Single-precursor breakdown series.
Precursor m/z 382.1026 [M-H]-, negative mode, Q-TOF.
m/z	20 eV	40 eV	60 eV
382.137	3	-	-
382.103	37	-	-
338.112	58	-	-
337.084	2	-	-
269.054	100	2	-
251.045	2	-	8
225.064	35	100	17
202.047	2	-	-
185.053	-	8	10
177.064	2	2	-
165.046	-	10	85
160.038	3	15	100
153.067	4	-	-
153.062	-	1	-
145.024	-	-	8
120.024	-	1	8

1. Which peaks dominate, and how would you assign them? 338.112 C16H15F3N3O2-, 225.064 C11H8F3N2-, 165.046 C11H5N2-
2. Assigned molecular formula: C17H16F3N3O4
3. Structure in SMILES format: Cc1c(C(=O)N2CCOCC2C(=O)O)cnn1-c1cccc(C(F)(F)F)c1
